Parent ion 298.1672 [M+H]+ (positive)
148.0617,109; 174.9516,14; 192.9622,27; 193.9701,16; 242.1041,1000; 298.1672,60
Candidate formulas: C14H24N3O2P (-2.3 ppm), C16H19N5O (+3.2 ppm), C12H27NO5S (-3.6 ppm); 10 CHNOPSFCl formulas within 5 ppm. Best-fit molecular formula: C16H19N5O. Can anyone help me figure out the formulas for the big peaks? 242.1041 C12H12N5O+; 148.0617 C6H6N5+. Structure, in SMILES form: CC(C)(C)n1nc(Cc2ccccc2O)c2c(N)ncnc21. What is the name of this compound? 2OH-BNPP1. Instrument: Orbitrap ID-X. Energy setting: NCE 30%.
